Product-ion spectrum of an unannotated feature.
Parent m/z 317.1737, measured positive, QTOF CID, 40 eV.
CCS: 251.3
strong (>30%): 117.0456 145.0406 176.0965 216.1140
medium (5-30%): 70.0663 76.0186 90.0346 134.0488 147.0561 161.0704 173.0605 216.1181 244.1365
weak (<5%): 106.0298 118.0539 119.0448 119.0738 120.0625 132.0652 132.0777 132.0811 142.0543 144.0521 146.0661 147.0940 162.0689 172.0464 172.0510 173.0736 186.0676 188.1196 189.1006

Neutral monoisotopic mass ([M+H]+): 317.1737 - 1.0073 = 316.1664 Da
29 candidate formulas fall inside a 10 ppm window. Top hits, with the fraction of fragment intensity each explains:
C15H20N6O2 +5.2 ppm, 98%
C10H18F2N10 -6.2 ppm, 90%
C12H21F5N4 -7.0 ppm, 45%
C10H21ClN10 +7.9 ppm, 50%
C10H20F4N6O +9.3 ppm, 42%
m/z 106.0298: C6H4NO+ (C15H20N6O2); unassigned (C10H18F2N10).
C15H20N6O2 (+5.2 ppm, RDBE 9) gives the best fit to the product ions.
Top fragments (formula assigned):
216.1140 C12H14N3O+, loss of C3H7N3O
188.1196 C11H14N3+, loss of C4H7N3O2
186.0676 C10H8N3O+, loss of C5H13N3O
147.0940 C9H11N2+, loss of C6H10N4O2
90.0346 C6H4N+, loss of C9H17N5O2
76.0186 C5H2N+, loss of C10H19N5O2
70.0663 C4H8N+, loss of C11H13N5O2
Annotation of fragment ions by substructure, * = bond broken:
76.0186 *c1cncc(*)c1
70.0663 *NC(*)C(C)C
The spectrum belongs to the C15H20N6O2 compound CCNC(=O)C(NC(=O)c1cncc(-n2ccnn2)c1)C(C)C.
